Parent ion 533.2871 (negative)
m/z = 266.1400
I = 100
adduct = [2M-H]-
formula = C14H21NO4
instrument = Bruker timsTOF Pro 2
collision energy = 20 eV
ccs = 235.5
